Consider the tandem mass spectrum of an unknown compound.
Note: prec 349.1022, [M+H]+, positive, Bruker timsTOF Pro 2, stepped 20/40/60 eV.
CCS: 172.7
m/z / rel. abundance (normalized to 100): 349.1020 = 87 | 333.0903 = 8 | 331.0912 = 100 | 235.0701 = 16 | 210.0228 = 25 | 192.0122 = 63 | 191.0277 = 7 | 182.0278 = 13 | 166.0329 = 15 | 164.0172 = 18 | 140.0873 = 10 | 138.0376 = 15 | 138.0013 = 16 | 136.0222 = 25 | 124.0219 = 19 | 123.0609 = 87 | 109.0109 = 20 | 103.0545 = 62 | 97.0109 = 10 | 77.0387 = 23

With [M+H]+ as the ion type, we get M = 349.1022 - 1.0073 = 348.0949.
For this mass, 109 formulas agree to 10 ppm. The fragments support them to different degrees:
C10H17FN8OS2 -0.4 ppm, 96%
C17H17FN2O3S +1.5 ppm, 99%
C14H18F2N2O4S -1.8 ppm, 99%
Although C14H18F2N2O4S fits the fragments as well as C17H17FN2O3S does, the formula is C17H17FN2O3S (+1.5 ppm, RDBE 10).
Fragments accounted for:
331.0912 C17H16FN2O2S+, loss of water (H2O)
210.0228 C9H8NO3S+, loss of C8H10FN
124.0219 C6H6NS+, loss of C11H12FNO3
123.0609 C8H8F+, loss of C9H10N2O3S
109.0109 C6H5S+, loss of C11H13FN2O3
103.0545 C8H7+, loss of C9H11FN2O3S
77.0387 C6H5+, loss of C11H13FN2O3S; phenyl
Fragments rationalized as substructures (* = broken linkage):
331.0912 *C(=O)C1CCC(=O)N(CCc2ccccc2F)C1c1cscn1
210.0228 *C(=O)CCC(C(=O)O)C(*)c1cscn1
123.0609 *CCc1ccccc1F
103.0545 *CCc1ccccc1*
The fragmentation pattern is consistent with O=C(O)C1CCC(=O)N(CCc2ccccc2F)C1c1cscn1, formula C17H17FN2O3S.
